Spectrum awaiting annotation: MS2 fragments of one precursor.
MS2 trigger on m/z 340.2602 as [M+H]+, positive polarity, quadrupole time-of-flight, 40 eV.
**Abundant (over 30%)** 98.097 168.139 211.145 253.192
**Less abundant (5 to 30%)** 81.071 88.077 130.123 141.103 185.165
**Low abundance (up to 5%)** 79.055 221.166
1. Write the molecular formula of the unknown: C18H33N3O3
2. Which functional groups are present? methoxy, tertiary amine, urea, morpholine
3. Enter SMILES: COC1CCC(NC(=O)NC2CCCCC2N2CCOCC2)CC1
